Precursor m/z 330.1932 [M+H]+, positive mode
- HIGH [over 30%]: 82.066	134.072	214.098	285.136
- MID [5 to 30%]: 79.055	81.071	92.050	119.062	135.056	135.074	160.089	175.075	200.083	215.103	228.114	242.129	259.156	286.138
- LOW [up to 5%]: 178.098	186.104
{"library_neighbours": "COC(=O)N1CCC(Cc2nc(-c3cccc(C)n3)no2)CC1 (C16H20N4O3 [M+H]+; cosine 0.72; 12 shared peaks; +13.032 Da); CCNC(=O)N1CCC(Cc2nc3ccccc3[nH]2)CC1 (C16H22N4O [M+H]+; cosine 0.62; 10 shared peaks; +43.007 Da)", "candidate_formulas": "C17H23N5O2 (+2.3 ppm), C9H27N7O4S (+4.3 ppm), C16H27NO6 (+6.3 ppm), C14H27N5O2S (-8.0 ppm); 27 CHNOPSFCl formulas within 10 ppm", "formula": "C17H23N5O2", "fragments": "285.136 C15H17N4O2+, 259.156 C14H19N4O+, 214.098 C12H12N3O+, 134.072 C7H8N3+, 82.066 C5H8N+", "smiles": "c1ccc(C)nc1-c1noc(CC2CCN(C(=O)NCC)CC2)n1", "instrument": "Bruker timsTOF Pro 2", "collision_energy": "40 eV", "ccs": "171.2"}
